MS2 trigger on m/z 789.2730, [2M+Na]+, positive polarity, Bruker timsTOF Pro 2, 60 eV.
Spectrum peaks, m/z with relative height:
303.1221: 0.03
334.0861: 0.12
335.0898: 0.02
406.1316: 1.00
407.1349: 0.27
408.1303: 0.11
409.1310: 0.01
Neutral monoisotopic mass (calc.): 383.1416. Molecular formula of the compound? C19H21N5O2S. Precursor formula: C38H42N10NaO4S2+. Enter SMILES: CNC(=O)CSc1nc2nn(-c3ccccc3)c(=O)c-2c2n1CCCCC2.
